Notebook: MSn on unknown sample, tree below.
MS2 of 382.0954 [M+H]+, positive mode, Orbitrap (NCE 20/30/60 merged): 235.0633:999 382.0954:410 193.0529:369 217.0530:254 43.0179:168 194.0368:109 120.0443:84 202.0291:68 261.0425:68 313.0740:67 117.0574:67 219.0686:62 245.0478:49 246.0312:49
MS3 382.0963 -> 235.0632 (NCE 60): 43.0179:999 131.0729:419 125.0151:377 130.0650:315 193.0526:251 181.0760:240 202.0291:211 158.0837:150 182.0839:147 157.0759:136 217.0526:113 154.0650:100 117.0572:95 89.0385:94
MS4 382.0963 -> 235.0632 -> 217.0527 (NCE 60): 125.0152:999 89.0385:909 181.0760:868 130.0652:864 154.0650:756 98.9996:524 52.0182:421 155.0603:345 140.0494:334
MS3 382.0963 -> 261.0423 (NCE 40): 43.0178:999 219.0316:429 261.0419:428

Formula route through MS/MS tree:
C20H17ClN3O3+ -(C8H5NO2)-> C12H12ClN2O+ -(H2O)-> C12H10ClN2+
C20H17ClN3O3+ -(C7H7NO)-> C13H10ClN2O2+
formula: C20H16ClN3O3
smiles: CC(=O)C1=NN(c2cccc(Cl)c2C)C2C(=O)N(c3ccccc3)C(=O)C12
name: 3-acetyl-1-(3-chloro-2-methylphenyl)-5-phenyl-3a,6a-dihydropyrrolo[3,4-c]pyrazole-4,6(1H,5H)-dione
